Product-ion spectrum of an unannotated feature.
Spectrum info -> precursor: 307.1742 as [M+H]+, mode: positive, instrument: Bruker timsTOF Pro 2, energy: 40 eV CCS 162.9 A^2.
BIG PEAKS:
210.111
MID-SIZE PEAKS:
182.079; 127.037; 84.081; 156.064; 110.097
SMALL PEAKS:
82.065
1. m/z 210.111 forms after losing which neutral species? C4H7N3
2. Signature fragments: 84.081 = tetrahydropyridinium (piperidine type)
3. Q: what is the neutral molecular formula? C13H21F3N4O
4. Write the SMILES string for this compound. Cc1nc(C)n(C2CCCN(CCOCC(F)(F)F)C2)n1
